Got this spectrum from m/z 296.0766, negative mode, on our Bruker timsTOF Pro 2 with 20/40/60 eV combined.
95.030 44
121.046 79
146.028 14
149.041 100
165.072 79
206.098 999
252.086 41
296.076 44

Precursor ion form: [M-H]-
Formulas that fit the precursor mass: C12H10F3N5O (+0.4 ppm), C14H16FNO3S (+1.3 ppm), C10H15F3N3O2P (-5.1 ppm), C9H11N7O5 (+5.8 ppm); 38 CHNOPSFCl formulas within 10 ppm
MolecularFormula: C14H16FNO3S
Compound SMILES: O=C(CCc1ccc(F)cc1)NC1(C(=O)O)CCSC1
